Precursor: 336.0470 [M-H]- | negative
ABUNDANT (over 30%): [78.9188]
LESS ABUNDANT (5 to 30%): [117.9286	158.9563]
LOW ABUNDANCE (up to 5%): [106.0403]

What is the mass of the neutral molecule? 337.0538
Neutral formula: C13H16BrN5O
Connectivity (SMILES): Cc1n[nH]c(C(=O)N2CCCC2c2cnn(C)c2)c1Br
Instrument: Bruker timsTOF Pro 2
CE: 60 eV
CCS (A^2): 168.9
